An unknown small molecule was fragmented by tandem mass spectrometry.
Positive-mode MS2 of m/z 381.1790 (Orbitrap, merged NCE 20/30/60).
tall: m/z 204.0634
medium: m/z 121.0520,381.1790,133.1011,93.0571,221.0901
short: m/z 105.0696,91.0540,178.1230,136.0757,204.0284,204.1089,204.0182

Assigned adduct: [M+H]+. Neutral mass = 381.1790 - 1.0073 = 380.1717 Da.
Mass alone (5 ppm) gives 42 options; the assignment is C20H23F3N2O2, error +1.5 ppm, RDBE 9.
Fragment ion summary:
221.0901 C9H12F3N2O+, loss of C11H12O
204.0634 C9H9F3NO+, loss of C11H15NO
133.1011 C10H13+, loss of C10H11F3N2O2
121.0520 C7H7NO+, loss of C13H17F3NO
93.0571 C6H7N+, loss of C14H17F3NO2
Annotation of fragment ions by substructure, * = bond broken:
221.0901 *NC(C)c1ccc(OCC(F)(F)F)cn1
204.0634 *C(C)c1ccc(OCC(F)(F)F)cn1
133.1011 *Cc1ccc(C(C)C)cc1
121.0520 *Oc1ccc(C(*)C)nc1
Spectrum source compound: c1cc(C(C)C)ccc1CC(=O)NC(C)c1ccc(OCC(F)(F)F)cn1, C20H23F3N2O2.
